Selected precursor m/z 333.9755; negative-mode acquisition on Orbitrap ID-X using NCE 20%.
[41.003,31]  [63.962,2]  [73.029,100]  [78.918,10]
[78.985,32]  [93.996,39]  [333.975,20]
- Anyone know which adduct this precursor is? [M-H]-
- Neutral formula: C11H14BrNO4S
- Peak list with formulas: 93.996 CH4NO2S-, 78.985 CH3O2S-, 78.918 Br-, 73.029 C3H5O2-, 41.003 C2HO-
- Top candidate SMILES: COC(=O)CC(NS(C)(=O)=O)c1ccc(Br)cc1
